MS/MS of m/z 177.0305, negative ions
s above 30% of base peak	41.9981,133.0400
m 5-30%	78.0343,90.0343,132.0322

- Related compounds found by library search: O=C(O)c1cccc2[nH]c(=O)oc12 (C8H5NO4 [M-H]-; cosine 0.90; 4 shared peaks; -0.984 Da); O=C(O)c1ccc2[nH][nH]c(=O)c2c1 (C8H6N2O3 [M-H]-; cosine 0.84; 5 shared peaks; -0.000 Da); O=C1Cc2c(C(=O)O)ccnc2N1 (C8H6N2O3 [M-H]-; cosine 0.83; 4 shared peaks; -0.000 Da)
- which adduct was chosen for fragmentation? [M-H]-
- Neutral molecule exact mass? 178.0378
- Which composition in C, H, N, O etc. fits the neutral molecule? C8H6N2O3
- SMILES: OC(=O)c1cccc2[nH]c(=O)[nH]c12
- Instrument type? Orbitrap ID-X
- Which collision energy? NCE 60%
